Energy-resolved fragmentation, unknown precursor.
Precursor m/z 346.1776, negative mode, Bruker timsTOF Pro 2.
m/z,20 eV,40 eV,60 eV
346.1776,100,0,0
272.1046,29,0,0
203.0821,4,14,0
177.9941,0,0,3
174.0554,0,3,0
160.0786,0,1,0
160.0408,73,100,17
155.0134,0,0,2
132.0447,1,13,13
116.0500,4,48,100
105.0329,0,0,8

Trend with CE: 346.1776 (C18H24N3O4-) dominant early, 116.0500 (C8H6N-) dominant late.
By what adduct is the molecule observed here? [M-H]-
Chemical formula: C18H25N3O4
SMILES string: CC(C)COC(=O)N1CCN(C(=O)CNC(=O)c2ccccc2)CC1
Identity: 2-methylpropyl 4-[2-(phenylformamido)acetyl]piperazine-1-carboxylate
